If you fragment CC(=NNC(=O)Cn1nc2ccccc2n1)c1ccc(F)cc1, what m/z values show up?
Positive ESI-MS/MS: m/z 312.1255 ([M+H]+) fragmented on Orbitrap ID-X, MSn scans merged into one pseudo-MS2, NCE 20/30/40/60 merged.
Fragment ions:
(83.0290,0.25);(109.0447,0.81) C7H6F+;(120.0555,0.19) C6H6N3+;(122.0399,0.24) C7H5FN+;(136.0556,0.28) C8H7FN+;(165.0822,0.38) C9H10FN2+;(193.0771,1.00) C10H10FN2O+;(312.1253,0.43) C16H15FN5O+
